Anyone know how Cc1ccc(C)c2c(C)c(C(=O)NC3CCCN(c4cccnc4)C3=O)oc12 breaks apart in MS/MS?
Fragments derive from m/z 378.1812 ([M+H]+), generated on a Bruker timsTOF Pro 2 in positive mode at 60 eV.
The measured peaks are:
78.0346 9 C5H4N+
91.0550 21
105.0454 14 C6H5N2+
115.0550 12 C9H7+
116.0630 18 C9H8+
131.0862 50 C10H11+
147.0925 58 C9H11N2+
187.0763 100 C12H11O2+
CCS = 200.1
